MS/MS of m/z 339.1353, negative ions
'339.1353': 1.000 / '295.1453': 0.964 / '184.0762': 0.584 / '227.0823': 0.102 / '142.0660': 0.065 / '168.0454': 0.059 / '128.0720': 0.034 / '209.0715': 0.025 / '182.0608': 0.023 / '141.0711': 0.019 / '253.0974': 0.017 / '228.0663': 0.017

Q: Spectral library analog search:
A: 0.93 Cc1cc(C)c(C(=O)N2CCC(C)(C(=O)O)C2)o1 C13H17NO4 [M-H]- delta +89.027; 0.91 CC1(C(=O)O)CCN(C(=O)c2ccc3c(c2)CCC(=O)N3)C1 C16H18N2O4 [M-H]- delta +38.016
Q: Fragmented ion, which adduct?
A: [M-H]-
Q: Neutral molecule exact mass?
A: 340.1423
Q: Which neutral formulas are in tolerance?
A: C19H20N2O4 (+0.8 ppm), C14H29ClN2OS2 (+4.7 ppm), C20H21FN2S (+4.8 ppm), C17H19F3N2O2 (+8.0 ppm), C14H18F2N6O2 (-9.9 ppm); 64 CHNOPSFCl formulas within 10 ppm
Q: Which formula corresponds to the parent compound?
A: C19H20N2O4
Q: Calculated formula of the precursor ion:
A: C19H19N2O4-
Q: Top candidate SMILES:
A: Cc1[nH]c(=O)c(C(=O)N2CCCC(C(=O)O)C2)cc1-c1ccccc1
Q: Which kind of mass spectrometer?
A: Bruker timsTOF Pro 2
Q: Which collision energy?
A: 20/40/60 eV combined
Q: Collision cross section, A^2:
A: 185.6
